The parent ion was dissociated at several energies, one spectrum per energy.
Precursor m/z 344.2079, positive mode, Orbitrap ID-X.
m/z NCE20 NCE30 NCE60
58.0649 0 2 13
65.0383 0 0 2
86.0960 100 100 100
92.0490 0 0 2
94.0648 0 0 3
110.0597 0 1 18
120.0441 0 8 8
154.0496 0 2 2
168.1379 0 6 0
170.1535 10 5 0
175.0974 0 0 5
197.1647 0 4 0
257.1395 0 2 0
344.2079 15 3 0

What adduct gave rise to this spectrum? [M+H]+. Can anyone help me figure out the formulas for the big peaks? 170.1535 C10H20NO+; 110.0597 C6H8NO+; 86.0960 C5H12N+; 58.0649 C3H8N+. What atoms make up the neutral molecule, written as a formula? C18H25N5O2. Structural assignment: CCN(CC)CC12COCC1CN(C(=O)c1nnn3ccccc13)C2.
